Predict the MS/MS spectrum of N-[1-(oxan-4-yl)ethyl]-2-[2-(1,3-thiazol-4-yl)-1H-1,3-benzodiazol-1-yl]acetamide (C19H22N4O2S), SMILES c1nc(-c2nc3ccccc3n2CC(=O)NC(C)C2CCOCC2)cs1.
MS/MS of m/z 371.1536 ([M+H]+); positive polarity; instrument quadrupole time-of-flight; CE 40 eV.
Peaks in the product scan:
214.044 (100), 202.044 (18), 371.156 (11), 259.066 (8), 242.039 (6), 187.033 (3), 241.055 (2)
